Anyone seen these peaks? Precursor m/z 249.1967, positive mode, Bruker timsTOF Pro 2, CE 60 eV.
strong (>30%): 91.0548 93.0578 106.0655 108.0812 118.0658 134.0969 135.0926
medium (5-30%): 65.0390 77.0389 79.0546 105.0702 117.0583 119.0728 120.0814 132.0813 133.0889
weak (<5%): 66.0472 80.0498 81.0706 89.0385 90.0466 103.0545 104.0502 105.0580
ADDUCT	[M+H]+
FORMULA	C15H24N2O
FRAGMENTS	108.0812 C7H10N+, 93.0578 C6H7N+, 91.0548 C7H7+
GROUPS	amide, aniline nitrogen, benzene ring
SMILES	c1cc(CNC(=O)CCC(C)C)cc(N(C)C)c1
